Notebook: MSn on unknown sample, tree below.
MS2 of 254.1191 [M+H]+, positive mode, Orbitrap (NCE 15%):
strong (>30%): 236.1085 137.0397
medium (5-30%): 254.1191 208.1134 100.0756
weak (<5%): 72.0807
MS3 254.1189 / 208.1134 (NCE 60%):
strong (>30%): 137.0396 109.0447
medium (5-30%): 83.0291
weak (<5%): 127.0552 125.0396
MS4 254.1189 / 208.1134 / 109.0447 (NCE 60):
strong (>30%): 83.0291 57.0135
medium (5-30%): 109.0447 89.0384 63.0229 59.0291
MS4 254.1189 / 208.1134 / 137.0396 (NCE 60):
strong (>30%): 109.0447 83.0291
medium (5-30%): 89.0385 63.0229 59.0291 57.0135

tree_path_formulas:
C13H17FNO3+, minus CH2O2 gives C12H15FNO+, minus C5H9NO gives C7H6F+
C13H17FNO3+, minus CH2O2 gives C12H15FNO+, minus C4H9N gives C8H6FO+
Q: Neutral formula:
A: C13H16FNO3
Q: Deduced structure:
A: Cc1cc(F)ccc1C(=O)NCC(C)(C)C(=O)O
